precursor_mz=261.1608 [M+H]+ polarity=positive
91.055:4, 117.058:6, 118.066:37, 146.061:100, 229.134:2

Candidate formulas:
C8H20N8S (+1.4 ppm), C15H20N2O2 (+4.0 ppm), C10H21ClN6 (+7.3 ppm), C12H24N2O2S (-8.9 ppm); 10 CHNOPSFCl formulas within 10 ppm
Identify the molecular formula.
C15H20N2O2
Structure, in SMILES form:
O=C(c1ccc2c(c1)CCN2)N1CCCC1COC
MS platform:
Bruker timsTOF Pro 2
Which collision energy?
40 eV
